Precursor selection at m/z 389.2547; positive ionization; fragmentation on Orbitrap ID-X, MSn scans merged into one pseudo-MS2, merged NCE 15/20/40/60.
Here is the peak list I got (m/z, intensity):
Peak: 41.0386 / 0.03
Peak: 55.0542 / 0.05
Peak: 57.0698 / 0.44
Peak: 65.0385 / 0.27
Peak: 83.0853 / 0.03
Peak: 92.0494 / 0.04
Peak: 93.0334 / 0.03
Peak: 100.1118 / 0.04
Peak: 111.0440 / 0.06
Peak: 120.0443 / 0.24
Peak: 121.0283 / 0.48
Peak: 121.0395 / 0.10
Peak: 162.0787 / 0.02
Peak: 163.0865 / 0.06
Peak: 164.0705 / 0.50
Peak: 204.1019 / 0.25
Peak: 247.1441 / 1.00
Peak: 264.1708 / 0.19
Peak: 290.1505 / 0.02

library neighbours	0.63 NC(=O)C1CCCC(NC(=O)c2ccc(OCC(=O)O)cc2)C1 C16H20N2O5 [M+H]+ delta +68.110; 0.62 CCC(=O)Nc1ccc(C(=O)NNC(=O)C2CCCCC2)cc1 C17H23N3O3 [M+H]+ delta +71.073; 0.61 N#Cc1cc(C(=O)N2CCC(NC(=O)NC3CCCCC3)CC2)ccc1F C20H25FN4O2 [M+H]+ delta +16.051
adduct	[M+H]+
neutral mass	388.2474
formula	C21H32N4O3
diagnostic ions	57.0698 = butyl cation
smiles	CC(C)(C)C(=O)Nc1ccc(C(=O)NCCNC(=O)NC2CCCCC2)cc1
